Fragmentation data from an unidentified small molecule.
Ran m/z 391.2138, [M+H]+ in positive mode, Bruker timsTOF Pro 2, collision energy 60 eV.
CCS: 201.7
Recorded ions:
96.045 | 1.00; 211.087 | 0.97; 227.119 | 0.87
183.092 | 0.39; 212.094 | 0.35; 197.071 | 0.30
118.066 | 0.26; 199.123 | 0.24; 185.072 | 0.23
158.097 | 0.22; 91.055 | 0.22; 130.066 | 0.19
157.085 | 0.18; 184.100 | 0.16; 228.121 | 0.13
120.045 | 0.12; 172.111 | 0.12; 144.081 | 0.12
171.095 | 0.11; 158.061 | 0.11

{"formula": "C23H26N4O2", "smiles": "Cc1ccc(-n2ncc(C(=O)N3CCC(Oc4cccnc4)C3)c2C(C)C)cc1", "name": "3-({1-[1-(4-methylphenyl)-5-(propan-2-yl)-1H-pyrazole-4-carbonyl]pyrrolidin-3-yl}oxy)pyridine"}
